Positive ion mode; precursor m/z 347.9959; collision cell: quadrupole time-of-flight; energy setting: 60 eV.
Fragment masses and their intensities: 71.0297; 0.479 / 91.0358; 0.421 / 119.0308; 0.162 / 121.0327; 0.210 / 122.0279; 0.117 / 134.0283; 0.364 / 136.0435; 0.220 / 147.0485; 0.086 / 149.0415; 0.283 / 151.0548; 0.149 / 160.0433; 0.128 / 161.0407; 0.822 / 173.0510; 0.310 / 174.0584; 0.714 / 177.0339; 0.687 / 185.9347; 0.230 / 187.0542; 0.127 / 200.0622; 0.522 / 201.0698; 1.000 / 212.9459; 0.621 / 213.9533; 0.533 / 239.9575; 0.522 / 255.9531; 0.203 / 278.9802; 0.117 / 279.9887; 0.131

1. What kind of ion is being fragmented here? [M+H]+
2. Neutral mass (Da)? 346.9881
3. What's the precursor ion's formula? C12H10BrF3N3O+
4. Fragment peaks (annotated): 213.9533 C7H4BrFN2+, 212.9459 C7H3BrFN2+, 201.0698 C11H8FN3+, 200.0622 C11H7FN3+, 177.0339 C8H4FN3O+, 136.0435 C7H5FN2+, 91.0358 C4H5F2+, 71.0297 C4H4F+
5. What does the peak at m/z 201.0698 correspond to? C11H8FN3+
6. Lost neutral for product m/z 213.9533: C5H6F2NO
7. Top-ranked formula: C12H9BrF3N3O
8. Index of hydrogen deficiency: 8
9. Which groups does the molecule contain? amide; benzene ring; imidazole; aryl fluoride; aryl bromide
10. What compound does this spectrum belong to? N-(5-bromo-6-fluoro-1H-1,3-benzodiazol-2-yl)-1-(difluoromethyl)cyclopropane-1-carboxamide
11. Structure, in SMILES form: c1(F)cc2[nH]c(NC(=O)C3(C(F)F)CC3)nc2cc1Br
